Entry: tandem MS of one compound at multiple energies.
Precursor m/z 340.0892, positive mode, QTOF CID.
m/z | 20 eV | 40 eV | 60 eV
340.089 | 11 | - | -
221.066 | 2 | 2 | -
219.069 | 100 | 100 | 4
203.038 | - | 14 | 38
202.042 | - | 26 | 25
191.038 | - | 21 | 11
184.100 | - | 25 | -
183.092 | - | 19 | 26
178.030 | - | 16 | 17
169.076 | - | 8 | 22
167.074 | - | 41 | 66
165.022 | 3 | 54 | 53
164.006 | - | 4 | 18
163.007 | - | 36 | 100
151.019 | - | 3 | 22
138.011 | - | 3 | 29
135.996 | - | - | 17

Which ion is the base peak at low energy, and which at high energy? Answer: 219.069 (C12H12ClN2+) and 163.007 (C8H4ClN2+), respectively.
Adduct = [M+H]+
Fragments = 219.069 C12H12ClN2+; 203.038 C11H8ClN2+; 202.042 C12H9ClN+; 191.038 C10H8ClN2+; 184.100 C12H12N2+; 183.092 C12H11N2+; 169.076 C11H9N2+; 167.074 C12H9N+
Formula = C15H18ClN3O2S
Smiles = N#Cc1cccc(Cl)c1N1CCC(N2CCCS2(=O)=O)CC1
